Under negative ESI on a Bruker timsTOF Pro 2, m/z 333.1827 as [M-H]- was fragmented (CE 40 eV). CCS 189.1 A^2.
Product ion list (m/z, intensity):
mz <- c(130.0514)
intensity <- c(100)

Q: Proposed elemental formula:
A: C18H26N2O4
Q: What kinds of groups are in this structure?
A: carboxylic acid; urea; benzene ring; morpholine
Q: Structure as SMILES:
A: CCC(C)(C)c1ccc(CNC(=O)N2CCOC(C(=O)O)C2)cc1
